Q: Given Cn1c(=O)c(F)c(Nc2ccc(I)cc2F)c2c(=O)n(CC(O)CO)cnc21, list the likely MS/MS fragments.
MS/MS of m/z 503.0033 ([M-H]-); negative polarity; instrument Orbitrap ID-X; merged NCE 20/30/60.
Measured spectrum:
DOMINANT, over 30% at m/z 126.9045 [I-]	428.9645 [C17H7FIN4O-]	442.9802 [C15H10F2IN4O2-].
INTERMEDIATE, 5 to 30% at m/z 239.0491	408.9586	503.0010 [C17H14F2IN4O4-].
MINOR, up to 5% at m/z 350.9290	365.9527	430.9800 [C17H9FIN4O-]	472.9905 [C16H12F2IN4O3-].
